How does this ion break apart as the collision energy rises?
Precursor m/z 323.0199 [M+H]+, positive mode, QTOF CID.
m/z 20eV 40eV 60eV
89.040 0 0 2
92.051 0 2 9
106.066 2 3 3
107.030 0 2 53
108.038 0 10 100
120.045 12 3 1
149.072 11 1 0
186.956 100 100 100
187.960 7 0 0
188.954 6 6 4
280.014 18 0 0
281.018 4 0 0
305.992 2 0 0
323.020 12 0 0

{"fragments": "280.014 C13H12BrFN+, 186.956 C7H5BrF+, 149.072 C8H9N2O+, 120.045 C7H6NO+, 108.038 C7H5F+, 107.030 C7H4F+", "formula": "C14H12BrFN2O", "name": "3-{[(2-bromo-6-fluorophenyl)methyl]amino}benzamide", "smiles": "NC(=O)c1cccc(NCc2c(F)cccc2Br)c1"}
